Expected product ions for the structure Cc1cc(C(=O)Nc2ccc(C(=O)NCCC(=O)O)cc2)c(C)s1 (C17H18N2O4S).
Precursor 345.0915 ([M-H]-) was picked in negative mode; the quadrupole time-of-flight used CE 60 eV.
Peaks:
m=135.0563 i=93
m=117.0448 i=15
m=111.0277 i=62
m=96.0048 i=27
m=92.0510 i=100
m=88.0401 i=5
